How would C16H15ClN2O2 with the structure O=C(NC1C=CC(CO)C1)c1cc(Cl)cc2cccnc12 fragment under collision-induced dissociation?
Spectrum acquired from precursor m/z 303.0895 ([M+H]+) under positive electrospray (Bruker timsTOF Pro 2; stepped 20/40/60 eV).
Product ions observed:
77.0395 12
79.0551 16
126.0344 3
127.0422 8
162.0111 37
190.0062 100
207.0331 92
303.0902 8
CCS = 167.4
